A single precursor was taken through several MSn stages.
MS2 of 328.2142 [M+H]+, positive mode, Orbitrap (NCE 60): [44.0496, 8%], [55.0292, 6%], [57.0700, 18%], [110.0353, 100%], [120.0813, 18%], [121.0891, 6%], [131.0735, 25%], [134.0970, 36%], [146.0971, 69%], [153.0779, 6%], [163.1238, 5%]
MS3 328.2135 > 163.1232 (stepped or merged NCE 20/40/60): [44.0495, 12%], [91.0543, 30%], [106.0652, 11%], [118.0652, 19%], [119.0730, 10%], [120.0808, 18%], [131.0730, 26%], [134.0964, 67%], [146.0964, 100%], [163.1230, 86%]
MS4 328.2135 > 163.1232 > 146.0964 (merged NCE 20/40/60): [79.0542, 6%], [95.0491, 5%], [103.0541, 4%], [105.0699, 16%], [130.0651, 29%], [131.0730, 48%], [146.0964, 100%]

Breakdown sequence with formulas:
C18H26N5O+ -(C8H11N3O)-> C10H15N2+ -(H3N)-> C10H12N+
Formula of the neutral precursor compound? C18H25N5O
Deduced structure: N1(C)CCN(C(=O)Nc2cnn(C(C)(C)C)c2)Cc2ccccc21
